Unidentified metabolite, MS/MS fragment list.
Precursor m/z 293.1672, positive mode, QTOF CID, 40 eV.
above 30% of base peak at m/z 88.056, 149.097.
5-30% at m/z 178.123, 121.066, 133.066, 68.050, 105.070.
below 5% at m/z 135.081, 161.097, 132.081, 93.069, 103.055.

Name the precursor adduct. [M+H]+. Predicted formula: C16H21FN2O2. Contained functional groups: amide, secondary amine, benzene ring, pyrrolidine. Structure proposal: N1CC(F)CC1C(=O)N1CCc2ccc(OCC)cc2C1.
